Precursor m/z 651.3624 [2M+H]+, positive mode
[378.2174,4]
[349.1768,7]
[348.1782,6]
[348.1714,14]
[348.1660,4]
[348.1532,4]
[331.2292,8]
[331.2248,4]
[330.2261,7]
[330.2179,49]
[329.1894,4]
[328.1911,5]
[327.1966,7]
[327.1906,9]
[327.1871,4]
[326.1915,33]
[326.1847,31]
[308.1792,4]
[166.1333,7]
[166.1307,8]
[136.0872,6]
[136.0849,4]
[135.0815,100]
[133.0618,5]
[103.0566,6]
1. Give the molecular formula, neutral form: C19H23N3O2
2. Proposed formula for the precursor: C38H47N6O4+
3. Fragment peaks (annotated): 326.1847 C19H24N3O2+; 166.1333 C9H16N3+; 135.0815 C9H11O+
4. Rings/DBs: 10
5. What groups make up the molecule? amide; benzene ring; piperidine; pyrazole
6. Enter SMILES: Cc1cc(C2CCCN(C(=O)Cc3ccc4c(c3)CCO4)C2)n[nH]1
7. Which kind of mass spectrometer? Bruker timsTOF Pro 2
8. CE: 20/40/60 eV combined
